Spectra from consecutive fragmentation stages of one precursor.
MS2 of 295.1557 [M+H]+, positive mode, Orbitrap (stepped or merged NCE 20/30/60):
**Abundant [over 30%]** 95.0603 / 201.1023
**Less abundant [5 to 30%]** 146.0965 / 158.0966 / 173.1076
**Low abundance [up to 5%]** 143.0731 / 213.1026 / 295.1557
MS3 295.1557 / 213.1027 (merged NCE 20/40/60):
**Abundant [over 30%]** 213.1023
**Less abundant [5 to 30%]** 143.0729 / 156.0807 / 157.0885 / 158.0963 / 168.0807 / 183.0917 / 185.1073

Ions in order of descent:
C17H19N4O+, minus C4H6N2 gives C13H13N2O+
FORMULA: C17H18N4O
NAME: alosetron
SMILES: Cc1[nH]cnc1CN1CCc2c(c3ccccc3n2C)C1=O
